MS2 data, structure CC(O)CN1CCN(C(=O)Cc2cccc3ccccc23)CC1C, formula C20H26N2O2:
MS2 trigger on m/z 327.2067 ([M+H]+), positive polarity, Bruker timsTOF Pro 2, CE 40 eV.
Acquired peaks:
big peaks: 141.0705. mid-size peaks: 84.0809, 102.0917, 141.1397, 159.1500, 212.1077, 252.1382, 270.1492. small peaks: 86.0963, 98.0970, 126.1159, 181.1019.
Ion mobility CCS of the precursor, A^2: 175.2
